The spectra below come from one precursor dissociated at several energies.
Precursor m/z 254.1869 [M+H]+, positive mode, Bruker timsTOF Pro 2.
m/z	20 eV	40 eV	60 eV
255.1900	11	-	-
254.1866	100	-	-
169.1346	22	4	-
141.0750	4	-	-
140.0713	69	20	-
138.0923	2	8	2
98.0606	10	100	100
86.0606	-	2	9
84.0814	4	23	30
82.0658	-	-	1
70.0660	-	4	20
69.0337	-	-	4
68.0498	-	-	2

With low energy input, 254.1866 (C13H24N3O2+) is the prominent product ion; with high energy input, 98.0606 (C5H8NO+) is.
{"formula": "C13H23N3O2", "smiles": "CNC1CCCN(C(=O)CCN2CCCC2=O)C1"}
